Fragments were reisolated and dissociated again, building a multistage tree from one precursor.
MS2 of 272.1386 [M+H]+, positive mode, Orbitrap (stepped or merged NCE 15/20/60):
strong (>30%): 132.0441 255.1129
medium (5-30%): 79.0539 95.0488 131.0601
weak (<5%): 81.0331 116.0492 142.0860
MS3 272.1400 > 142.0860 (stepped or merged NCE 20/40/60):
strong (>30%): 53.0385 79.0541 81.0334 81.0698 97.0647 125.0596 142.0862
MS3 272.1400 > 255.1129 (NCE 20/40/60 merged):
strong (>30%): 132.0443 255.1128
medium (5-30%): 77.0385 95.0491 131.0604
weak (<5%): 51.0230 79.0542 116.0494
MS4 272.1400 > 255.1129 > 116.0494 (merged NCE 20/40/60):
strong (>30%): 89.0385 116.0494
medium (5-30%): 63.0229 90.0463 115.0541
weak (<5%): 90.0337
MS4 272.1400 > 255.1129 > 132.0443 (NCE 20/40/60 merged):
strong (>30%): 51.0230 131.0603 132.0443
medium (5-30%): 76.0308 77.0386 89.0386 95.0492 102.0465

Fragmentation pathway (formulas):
C15H18N3O2+ -(H3N)-> C15H15N2O2+ -(C7H9NO)-> C8H6NO+
{"formula": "C15H17N3O2", "smiles": "NCc1ccc(-c2noc(C3CC4CCC3O4)n2)cc1"}
